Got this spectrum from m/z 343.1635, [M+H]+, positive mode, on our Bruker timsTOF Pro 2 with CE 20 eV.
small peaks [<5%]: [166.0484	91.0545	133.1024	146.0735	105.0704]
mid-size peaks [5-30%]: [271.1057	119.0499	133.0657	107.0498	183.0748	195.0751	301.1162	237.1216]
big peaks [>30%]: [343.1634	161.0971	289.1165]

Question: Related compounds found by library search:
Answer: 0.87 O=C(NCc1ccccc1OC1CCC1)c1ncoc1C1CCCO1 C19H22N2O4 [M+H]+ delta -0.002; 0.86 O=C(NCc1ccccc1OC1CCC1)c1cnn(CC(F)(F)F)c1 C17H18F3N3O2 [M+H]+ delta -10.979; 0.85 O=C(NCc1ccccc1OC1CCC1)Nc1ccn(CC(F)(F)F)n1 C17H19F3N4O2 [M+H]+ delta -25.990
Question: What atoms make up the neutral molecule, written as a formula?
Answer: C17H21F3N2O2
Question: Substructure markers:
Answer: 91.0545 = benzyl/tropylium
Question: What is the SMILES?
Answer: c1ccc(OC2CCC2)c(CNC(=O)C2CNCC2C(F)(F)F)c1
